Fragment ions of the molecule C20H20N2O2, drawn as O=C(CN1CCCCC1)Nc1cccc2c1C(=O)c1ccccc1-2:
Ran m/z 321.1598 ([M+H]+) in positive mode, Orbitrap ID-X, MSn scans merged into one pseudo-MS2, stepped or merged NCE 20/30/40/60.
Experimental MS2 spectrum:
Peak m/z | 41.0386 | 42.0338 | 44.0494 | 55.0541 | 69.0697 | 70.0649 | 98.0961 | 204.0808 | 247.0991 | 248.1070 | 262.1225 | 290.1177 | 321.1595
Int. | 5 | 9 | 4 | 18 | 5 | 10 | 100 | 3 | 3 | 3 | 5 | 7 | 23
ann | C3H5+ | C2H4N+ | C2H6N+ | C4H7+ | C5H9+ | C4H8N+ | C6H12N+ | - | C17H13NO+ | C17H14NO+ | C18H16NO+ | C19H16NO2+ | C20H21N2O2+
